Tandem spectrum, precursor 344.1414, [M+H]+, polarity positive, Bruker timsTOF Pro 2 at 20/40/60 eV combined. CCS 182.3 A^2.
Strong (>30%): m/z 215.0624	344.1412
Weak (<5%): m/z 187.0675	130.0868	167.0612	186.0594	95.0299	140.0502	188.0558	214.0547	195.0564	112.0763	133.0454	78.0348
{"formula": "C18H18FN3O3", "smiles": "O=C(O)C1CCN(C(=O)c2cccnc2Nc2cccc(F)c2)CC1"}
